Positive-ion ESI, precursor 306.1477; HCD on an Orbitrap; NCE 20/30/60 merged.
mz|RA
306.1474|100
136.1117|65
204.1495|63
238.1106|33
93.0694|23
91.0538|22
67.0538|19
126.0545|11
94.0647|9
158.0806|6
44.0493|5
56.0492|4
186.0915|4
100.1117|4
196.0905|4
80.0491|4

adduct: [M+H]+
formula: C20H19NO2
fragments: 93.0694 C7H9+, 91.0538 C7H7+, 67.0538 C5H7+
smiles: CCOc1ccc(N=Cc2c(OC)ccc3ccccc23)cc1
